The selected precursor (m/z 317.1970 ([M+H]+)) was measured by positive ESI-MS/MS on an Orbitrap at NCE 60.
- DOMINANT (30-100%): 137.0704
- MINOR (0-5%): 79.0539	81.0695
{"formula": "C17H24N4O2", "fragments": "137.0704 C7H9N2O+", "smiles": "COc1c(C)cnc(CN(C)C(=O)c2c(C)nn(C)c2C)c1C", "name": "N-[(4-methoxy-3,5-dimethylpyridin-2-yl)methyl]-N,1,3,5-tetramethyl-1H-pyrazole-4-carboxamide"}
